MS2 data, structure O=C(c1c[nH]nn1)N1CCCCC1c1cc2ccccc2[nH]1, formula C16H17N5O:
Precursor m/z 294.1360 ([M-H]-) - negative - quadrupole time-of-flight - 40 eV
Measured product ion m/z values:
68.0253:0.09 <C2H2N3-> / 111.0317:0.07 <C3H3N4O-> / 116.0509:0.19 <C8H6N-> / 128.0503:0.03 <C9H6N-> / 129.0585:0.12 <C9H7N-> / 130.0662:0.12 <C9H8N-> / 150.0673:0.05 <C7H8N3O-> / 155.0742:0.38 <C11H9N-> / 156.0824:0.22 <C11H10N-> / 166.0658:0.08 <C12H8N-> / 168.0819:0.15 <C12H10N-> / 170.0978:0.08 <C12H12N-> / 177.0788:0.09 <C8H9N4O-> / 180.0804:0.03 <C13H10N-> / 182.0979:0.18 <C13H12N-> / 197.1074:0.07 <C13H13N2-> / 199.1243:0.45 <C13H15N2-> / 211.1232:0.05 <C14H15N2-> / 225.1035:1.00 <C14H13N2O-> / 294.1368:0.16 <C16H16N5O->.
Ion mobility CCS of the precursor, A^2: 172.0
